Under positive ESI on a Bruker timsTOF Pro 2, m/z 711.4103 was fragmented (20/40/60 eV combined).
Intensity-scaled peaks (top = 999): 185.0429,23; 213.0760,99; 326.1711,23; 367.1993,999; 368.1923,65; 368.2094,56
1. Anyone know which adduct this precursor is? [2M+Na]+
2. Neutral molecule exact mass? 344.2100
3. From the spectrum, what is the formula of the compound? C20H28N2O3
4. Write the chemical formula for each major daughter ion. 367.1993 C20H28N2NaO3+
